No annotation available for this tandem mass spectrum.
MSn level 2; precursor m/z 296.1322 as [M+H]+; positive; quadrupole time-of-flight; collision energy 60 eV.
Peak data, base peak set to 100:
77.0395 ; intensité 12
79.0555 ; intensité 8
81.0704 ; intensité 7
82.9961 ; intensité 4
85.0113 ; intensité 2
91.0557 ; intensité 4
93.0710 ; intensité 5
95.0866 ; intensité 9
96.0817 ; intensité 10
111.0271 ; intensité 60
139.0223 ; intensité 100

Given [M+H]+, one obtains M = 296.1322 - 1.0073 = 295.1249 Da.
Formula: C15H21NO3S, +2.4 ppm, RDBE 6 (one of 21 candidates at 10 ppm).
Sub-formulas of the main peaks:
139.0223 C7H7OS+, loss of C8H15NO2
111.0271 C6H7S+, loss of C9H15NO3
96.0817 C6H10N+, loss of C9H12O3S
95.0866 C7H11+, loss of C8H11NO3S
81.0704 C6H9+, loss of C9H13NO3S
79.0555 C6H7+, loss of C9H15NO3S
77.0395 C6H5+, loss of C9H17NO3S
Portions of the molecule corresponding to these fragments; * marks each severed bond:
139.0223 *C(=O)c1csc(C)c1C
111.0271 *c1csc(C)c1C
96.0817 *CC1CCCN(*)C1
Name: 3-[1-(4,5-dimethylthiophene-3-carbonyl)piperidin-3-yl]propanoic acid; Formula: C15H21NO3S; SMILES: Cc1scc(C(=O)N2CCCC(CCC(=O)O)C2)c1C
